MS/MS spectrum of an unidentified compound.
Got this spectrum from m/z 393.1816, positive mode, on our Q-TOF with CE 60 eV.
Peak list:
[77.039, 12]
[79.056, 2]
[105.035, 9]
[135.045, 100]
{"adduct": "[M+H]+", "formula": "C23H24N2O4", "smiles": "O=C1CCc2cc(C(=O)N(Cc3ccc4c(c3)OCO4)C3CCCC3)ccc2N1"}
